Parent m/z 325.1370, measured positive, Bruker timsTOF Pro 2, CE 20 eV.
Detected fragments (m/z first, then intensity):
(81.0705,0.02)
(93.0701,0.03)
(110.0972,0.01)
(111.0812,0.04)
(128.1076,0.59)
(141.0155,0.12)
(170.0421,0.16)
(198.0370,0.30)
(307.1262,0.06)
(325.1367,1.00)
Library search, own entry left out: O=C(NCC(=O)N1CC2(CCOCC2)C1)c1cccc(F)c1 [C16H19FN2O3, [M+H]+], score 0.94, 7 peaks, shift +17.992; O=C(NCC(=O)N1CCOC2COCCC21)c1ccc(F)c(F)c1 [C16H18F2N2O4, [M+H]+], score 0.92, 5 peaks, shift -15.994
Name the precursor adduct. [M+H]+
Monoisotopic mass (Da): 324.1285
Empirical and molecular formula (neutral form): C16H18F2N2O3
Fragment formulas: 307.1262 C16H17F2N2O2+, 198.0370 C9H6F2NO2+, 170.0421 C8H6F2NO+, 141.0155 C7H3F2O+, 128.1076 C7H14NO+, 111.0812 C7H11O+
Annotated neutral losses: H2O (water) to 307.1262
Connectivity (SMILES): O=C(NCC(=O)N1CC2(CCOCC2)C1)c1cc(F)cc(F)c1
